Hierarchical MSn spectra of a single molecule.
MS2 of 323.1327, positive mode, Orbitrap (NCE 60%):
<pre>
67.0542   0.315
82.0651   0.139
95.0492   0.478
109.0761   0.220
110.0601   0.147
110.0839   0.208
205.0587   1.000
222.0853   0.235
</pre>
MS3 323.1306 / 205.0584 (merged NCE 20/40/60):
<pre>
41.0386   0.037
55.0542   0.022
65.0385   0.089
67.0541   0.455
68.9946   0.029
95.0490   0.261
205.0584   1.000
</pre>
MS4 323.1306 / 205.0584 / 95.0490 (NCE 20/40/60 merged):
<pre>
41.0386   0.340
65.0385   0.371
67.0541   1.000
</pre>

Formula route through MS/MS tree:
C12H18F3N4O3+, minus C4H10N2O2 gives C8H8F3N2O+, minus C2HF3N2 gives C6H7O+
Ion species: [M+H]+. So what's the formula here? C12H17F3N4O3. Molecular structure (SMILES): COCCNC(=O)N1CCC(c2nnc(C(F)(F)F)o2)CC1.
